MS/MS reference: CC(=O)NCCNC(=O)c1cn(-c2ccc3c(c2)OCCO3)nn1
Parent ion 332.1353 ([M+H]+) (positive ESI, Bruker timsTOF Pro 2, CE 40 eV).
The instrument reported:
strong (>30%): 202.0507 179.0343 174.0556 121.0288 [C7H5O2+]
medium (5-30%): 176.0703 174.0190 148.0416 147.0440 146.0241 120.0448 87.0556 [C3H7N2O+] 86.0602 [C4H8NO+] 85.0765 [C4H9N2+]
weak (<5%): 164.0716 150.0557 118.0659
